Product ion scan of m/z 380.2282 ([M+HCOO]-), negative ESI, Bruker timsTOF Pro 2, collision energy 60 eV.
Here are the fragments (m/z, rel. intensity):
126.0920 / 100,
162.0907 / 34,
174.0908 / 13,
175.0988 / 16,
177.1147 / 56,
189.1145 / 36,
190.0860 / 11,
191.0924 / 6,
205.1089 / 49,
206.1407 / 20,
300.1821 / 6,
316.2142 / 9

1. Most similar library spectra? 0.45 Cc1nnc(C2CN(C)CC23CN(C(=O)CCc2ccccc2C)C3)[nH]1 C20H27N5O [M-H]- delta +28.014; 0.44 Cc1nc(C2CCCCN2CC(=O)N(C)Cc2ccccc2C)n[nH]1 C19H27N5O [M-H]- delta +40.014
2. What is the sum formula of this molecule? C17H29N5O2
3. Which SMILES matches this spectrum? CN(C)c1nnc(C2CC(O)C(CNC(=O)C3CC(C)(C)C3)C2)[nH]1
